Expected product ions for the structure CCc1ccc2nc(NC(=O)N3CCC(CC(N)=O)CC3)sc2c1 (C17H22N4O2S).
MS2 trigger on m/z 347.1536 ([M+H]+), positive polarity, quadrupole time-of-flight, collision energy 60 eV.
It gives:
79.0544 <0.24> [C6H7+], 81.0698 <0.30> [C6H9+], 82.0652 <1.00> [C5H8N+], 84.0810 <0.23> [C5H10N+], 95.0242 <0.31>, 108.0577 <0.41>, 126.0922 <0.33> [C7H12NO+], 143.0263 <0.15>, 149.0241 <0.25>, 150.0005 <0.26>, 162.0248 <0.46> [C8H6N2S+], 164.0472 <0.16>, 177.0124 <0.47> [C8H5N2OS+], 178.0325 <0.23>, 190.0205 <0.40> [C9H6N2OS+], 205.0435 <0.79> [C10H9N2OS+]
Ion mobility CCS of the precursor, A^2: 186.2
